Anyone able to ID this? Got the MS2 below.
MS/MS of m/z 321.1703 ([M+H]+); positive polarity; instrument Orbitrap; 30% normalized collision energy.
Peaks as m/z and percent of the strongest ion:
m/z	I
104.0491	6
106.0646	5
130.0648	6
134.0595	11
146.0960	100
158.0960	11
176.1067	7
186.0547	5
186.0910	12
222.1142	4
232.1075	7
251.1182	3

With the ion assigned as [M+H]+, the free molecule has mass 321.1703 - 1.0073 = 320.1630.
Formula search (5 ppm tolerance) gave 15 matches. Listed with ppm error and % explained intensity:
C9H18F2N10O -0.9 ppm, 77%
C19H20N4O -2.1 ppm, 92%
C12H17FN10 +2.7 ppm, 75%
The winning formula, C19H20N4O, shows a -2.1 ppm deviation and RDBE 12.
Fragment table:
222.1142 C15H14N2+, loss of C4H7N2O
134.0595 C8H8NO+, loss of C11H13N3
130.0648 C9H8N+, loss of C10H13N3O
106.0646 C7H8N+, loss of C12H13N3O
104.0491 C7H6N+, loss of C12H15N3O
Confirmed: CN(C)c1ccc(C(=O)Nc2ccc(Cn3ccnc3)cc2)cc1 (C19H20N4O).
